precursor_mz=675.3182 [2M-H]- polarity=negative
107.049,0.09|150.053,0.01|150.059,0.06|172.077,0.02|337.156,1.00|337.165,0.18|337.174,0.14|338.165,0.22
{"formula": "C20H22N2O3", "fragments": "337.156 C20H21N2O3-, 107.049 C7H7O-", "smiles": "Cc1c(O)cccc1C(=O)NCC1CC(=O)N(C)C1c1ccccc1", "instrument": "Bruker timsTOF Pro 2", "collision_energy": "60 eV", "ccs": "259.4"}
